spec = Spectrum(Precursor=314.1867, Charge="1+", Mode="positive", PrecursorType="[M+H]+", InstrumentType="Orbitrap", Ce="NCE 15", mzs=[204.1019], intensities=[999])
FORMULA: C18H23N3O2
PRECURSOR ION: C18H24N3O2+
RDBE: 9
NAME: N-(2-(1H-pyrrol-1-yl)ethyl)-4-(3-methoxypyrrolidin-1-yl)benzamide
SMILES: c1(C(=O)NCCn2cccc2)ccc(N2CCC(OC)C2)cc1
